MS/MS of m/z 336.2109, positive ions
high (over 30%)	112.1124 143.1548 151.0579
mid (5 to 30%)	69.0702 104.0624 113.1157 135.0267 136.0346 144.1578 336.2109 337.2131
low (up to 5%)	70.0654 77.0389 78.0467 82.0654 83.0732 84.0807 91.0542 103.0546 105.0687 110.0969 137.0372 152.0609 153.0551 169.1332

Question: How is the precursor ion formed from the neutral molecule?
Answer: [M+H]+
Question: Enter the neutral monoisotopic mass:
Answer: 335.2031
Question: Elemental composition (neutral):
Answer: C18H29N3OS
Question: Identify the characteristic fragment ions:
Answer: 91.0542 = benzyl/tropylium, 84.0807 = tetrahydropyridinium (piperidine type)
Question: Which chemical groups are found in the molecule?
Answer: tertiary amine; urea; thioether; benzene ring; piperidine
Question: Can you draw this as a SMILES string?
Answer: CSc1ccc(C(C)NC(=O)N(C)C2CCN(C)CC2C)cc1
Question: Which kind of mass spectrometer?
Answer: Bruker timsTOF Pro 2
Question: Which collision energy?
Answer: stepped 20/40/60 eV
Question: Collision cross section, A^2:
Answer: 186.6
